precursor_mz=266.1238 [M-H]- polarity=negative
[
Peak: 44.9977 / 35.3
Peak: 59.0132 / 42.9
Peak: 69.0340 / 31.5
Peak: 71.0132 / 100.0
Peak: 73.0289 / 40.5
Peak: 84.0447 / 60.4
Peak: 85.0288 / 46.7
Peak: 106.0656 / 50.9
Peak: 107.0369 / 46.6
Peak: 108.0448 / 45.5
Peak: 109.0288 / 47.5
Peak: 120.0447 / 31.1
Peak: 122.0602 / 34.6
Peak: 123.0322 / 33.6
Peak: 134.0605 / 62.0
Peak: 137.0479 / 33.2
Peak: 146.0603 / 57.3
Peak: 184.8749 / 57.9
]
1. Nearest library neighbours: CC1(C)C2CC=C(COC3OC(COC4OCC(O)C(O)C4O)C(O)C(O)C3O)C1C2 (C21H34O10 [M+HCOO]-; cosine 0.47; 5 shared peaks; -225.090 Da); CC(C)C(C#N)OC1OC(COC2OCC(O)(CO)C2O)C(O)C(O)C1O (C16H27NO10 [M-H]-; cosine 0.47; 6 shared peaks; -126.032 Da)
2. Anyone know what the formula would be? C10H21NO7
3. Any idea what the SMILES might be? OCC(CO)NC1CC(O)(CO)C(O)C(O)C1O
4. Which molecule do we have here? voglibose
5. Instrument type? Orbitrap ID-X
6. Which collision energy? 60% (normalized)
